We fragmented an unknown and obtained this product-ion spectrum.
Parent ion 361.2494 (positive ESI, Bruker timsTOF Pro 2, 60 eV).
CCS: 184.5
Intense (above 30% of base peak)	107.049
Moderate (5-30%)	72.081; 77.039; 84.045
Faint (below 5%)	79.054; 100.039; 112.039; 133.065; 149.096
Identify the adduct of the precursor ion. [M+H]+
What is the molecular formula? C21H32N2O3
Enter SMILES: CC(CCc1ccc(OC(C)C)cc1)NC(=O)C1CC(=O)N(C(C)C)C1
Structure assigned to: 5-oxo-1-(propan-2-yl)-N-{4-[4-(propan-2-yloxy)phenyl]butan-2-yl}pyrrolidine-3-carboxamide
